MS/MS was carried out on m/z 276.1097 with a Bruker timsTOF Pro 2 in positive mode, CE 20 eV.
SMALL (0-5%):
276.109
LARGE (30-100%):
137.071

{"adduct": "[M+H]+", "candidate_formulas": "C9H14FN5O4 (-2.0 ppm), C12H13N5O3 (+2.1 ppm), C10H10FN9 (-6.9 ppm), C12H13F4N3 (-7.8 ppm); 23 CHNOPSFCl formulas within 10 ppm", "formula": "C12H13N5O3", "groups": "nitro, pyridine, pyrazole", "smiles": "c1c(CNc2ncccc2[N+](=O)[O-])nn2c1OCCC2"}
